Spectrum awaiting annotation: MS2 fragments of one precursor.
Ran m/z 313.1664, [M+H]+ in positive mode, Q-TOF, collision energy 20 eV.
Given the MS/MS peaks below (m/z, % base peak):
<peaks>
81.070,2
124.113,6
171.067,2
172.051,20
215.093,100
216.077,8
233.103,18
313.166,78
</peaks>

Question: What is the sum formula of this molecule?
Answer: C17H20N4O2
Question: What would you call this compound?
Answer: 4-(2-phenyl-2H-1,2,3-triazole-4-carbonyl)-octahydro-2H-1,4-benzoxazine
Question: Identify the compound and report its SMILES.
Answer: O=C(c1cnn(-c2ccccc2)n1)N1CCOC2CCCCC21
